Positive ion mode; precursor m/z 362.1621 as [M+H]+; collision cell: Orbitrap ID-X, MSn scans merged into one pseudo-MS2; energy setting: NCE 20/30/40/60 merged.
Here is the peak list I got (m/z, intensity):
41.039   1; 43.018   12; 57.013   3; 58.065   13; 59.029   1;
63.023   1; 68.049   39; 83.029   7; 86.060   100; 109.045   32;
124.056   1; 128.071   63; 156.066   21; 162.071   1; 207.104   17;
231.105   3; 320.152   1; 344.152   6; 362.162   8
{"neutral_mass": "361.1550", "precursor_ion": "C17H21FN5O3+", "fragments": "128.071 C6H10NO2+, 86.060 C4H8NO+, 68.049 C4H6N+", "diagnostic_ions": "109.045 = fluorobenzyl", "formula": "C17H20FN5O3", "rdbe": "10", "groups": "amide, alcohol, benzene ring, pyrrolidine, aryl fluoride", "smiles": "Fc1ccccc1Cn1nnc(NC(=O)C2CC(O)CN2C(C)=O)c1C"}
